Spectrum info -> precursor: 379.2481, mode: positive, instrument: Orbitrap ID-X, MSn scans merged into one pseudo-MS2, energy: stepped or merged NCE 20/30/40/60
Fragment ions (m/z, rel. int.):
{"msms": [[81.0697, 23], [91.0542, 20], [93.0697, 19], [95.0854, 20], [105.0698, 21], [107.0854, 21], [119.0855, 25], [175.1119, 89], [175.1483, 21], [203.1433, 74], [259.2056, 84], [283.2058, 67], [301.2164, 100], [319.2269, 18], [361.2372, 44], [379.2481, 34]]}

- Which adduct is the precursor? [M+H]+
- MONOISOTOPIC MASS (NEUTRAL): 378.2406
- What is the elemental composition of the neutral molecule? C22H34O5
- Which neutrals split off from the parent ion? H2O (water) to 361.2372
- Predicted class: Prenol lipids / Diterpenoids
- Propose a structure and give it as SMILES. CC(=O)OCC1=CC(=O)CC2C1(C)CCC(C)C2(C)CCC(C)CC(=O)O
